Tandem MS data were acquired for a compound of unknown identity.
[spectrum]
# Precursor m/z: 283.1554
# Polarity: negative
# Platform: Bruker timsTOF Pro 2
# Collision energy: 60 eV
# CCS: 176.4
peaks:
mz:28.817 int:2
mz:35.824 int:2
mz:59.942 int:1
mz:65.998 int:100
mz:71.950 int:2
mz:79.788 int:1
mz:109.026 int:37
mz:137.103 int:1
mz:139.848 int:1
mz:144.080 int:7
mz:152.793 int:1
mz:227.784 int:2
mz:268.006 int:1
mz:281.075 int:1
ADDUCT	[M-H]-
FORMULA	C16H20N4O
NAME	N-cyclopropyl-N-[(4-ethylphenyl)methyl]-5-methyl-2H-1,2,3-triazole-4-carboxamide
SMILES	c1(C)n[nH]nc1C(=O)N(Cc1ccc(CC)cc1)C1CC1
